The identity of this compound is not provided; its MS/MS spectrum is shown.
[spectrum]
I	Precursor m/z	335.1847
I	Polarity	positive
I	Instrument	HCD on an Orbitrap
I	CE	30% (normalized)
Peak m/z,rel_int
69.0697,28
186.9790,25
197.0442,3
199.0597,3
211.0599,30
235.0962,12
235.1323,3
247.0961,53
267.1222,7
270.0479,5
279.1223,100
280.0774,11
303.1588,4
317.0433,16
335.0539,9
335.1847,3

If [M+H]+ is correct, the neutral compound is 335.1847 - 1.0073 = 334.1774 Da.
Mass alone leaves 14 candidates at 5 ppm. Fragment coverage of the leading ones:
C17H28F2O2S -1.1 ppm, 81%
C13H19FN10 -1.2 ppm, 57%
C19H26O5 -1.8 ppm, 81%
C15H22F4N4 -1.9 ppm, 57%
Rather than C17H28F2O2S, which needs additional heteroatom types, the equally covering C19H26O5 is selected (-1.8 ppm, RDBE 7).
Reading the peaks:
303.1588 C18H23O4+, loss of methanol (CH4O)
279.1223 C15H19O5+, loss of C4H8
267.1222 C14H19O5+, loss of C5H8
247.0961 C14H15O4+, loss of C5H12O
235.0962 C13H15O4+, loss of C6H12O
211.0599 C10H11O5+, loss of C9H16
69.0697 C5H9+, loss of C14H18O5
Hence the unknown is COC(=O)c1c2c(c(OC)c3c1CCC(C)(C)O3)OC(C)(C)CC2, corresponding to C19H26O5.
